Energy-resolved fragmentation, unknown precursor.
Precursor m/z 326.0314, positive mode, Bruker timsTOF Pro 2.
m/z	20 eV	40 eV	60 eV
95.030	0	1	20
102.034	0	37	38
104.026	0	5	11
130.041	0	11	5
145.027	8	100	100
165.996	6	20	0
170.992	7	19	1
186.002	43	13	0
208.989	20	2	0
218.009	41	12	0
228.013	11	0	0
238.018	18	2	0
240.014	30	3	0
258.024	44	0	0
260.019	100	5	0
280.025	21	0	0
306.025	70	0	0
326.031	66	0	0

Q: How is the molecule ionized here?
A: [M+H]+
Q: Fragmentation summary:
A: 306.025 C11H10F2NO5S+; 280.025 C10H9F3NO3S+; 186.002 C7H5FNO2S+; 145.027 C7H4F3+
Q: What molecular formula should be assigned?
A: C11H10F3NO5S
Q: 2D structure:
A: c1ccc(C(F)(F)F)c(S(=O)(=O)N2CC(O)(C(=O)O)C2)c1
